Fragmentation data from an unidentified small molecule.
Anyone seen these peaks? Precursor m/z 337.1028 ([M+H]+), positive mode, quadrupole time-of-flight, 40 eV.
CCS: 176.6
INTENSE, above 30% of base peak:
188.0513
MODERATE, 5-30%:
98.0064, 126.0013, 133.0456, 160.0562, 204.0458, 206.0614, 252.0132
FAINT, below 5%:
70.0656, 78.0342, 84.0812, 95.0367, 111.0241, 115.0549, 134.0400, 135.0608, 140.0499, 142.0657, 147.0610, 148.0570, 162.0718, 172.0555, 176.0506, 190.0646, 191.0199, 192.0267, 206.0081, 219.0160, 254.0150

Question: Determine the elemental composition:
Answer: C16H17FN2O3S
Question: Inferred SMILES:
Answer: CN(CC1CC1)S(=O)(=O)c1cccnc1Oc1ccc(F)cc1
